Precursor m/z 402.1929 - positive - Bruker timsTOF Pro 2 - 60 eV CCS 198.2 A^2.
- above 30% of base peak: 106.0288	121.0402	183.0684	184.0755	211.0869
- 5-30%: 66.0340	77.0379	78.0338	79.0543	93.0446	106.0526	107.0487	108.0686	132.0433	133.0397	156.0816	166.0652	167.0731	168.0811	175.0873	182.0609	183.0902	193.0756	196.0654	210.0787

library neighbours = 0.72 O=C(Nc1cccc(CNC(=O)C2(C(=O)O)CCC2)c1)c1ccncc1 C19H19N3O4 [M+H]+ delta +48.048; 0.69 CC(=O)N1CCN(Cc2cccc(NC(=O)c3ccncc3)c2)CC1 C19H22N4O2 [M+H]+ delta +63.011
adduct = [M+H]+
formula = C23H23N5O2
rdbe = 15
name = 6-[(cyclopropylmethyl)amino]-N-{[3-(pyridine-4-amido)phenyl]methyl}pyridine-3-carboxamide
smiles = n1ccc(C(=O)Nc2cccc(CNC(=O)c3ccc(NCC4CC4)nc3)c2)cc1
